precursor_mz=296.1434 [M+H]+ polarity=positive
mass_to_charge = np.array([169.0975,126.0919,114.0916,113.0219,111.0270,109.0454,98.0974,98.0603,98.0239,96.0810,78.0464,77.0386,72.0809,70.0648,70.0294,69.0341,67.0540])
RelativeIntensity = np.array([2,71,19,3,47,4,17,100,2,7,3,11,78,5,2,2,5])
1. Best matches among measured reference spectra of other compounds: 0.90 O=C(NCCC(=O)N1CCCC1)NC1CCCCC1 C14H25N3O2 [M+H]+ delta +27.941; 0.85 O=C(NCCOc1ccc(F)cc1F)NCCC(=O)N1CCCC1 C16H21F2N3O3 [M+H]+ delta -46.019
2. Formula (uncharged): C14H21N3O2S
3. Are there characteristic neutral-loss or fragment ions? 70.0648 = pyrrolinium (proline/pyrrolidine immonium)
4. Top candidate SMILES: c1ccc(CCNC(=O)NCCC(=O)N2CCCC2)s1
5. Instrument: Bruker timsTOF Pro 2
6. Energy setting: 60 eV
7. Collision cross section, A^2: 168.1
